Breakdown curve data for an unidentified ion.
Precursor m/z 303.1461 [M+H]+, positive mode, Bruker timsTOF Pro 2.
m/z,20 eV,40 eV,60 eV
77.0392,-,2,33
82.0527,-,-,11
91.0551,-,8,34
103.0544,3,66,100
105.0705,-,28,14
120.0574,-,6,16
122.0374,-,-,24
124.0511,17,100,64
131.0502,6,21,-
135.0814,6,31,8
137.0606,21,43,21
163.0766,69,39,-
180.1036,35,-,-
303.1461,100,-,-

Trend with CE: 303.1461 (C15H19N4O3+) dominant early, 103.0544 (C8H7+) dominant late.
1. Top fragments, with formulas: 180.1036 C10H14NO2+, 163.0766 C10H11O2+, 137.0606 C8H9O2+, 135.0814 C9H11O+, 131.0502 C9H7O+, 124.0511 C5H6N3O+, 122.0374 C5H4N3O+, 105.0705 C8H9+
2. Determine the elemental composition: C15H18N4O3
3. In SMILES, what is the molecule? C1Oc2c(cccc2OC)CC1NC(=O)Nc1cnn(C)c1
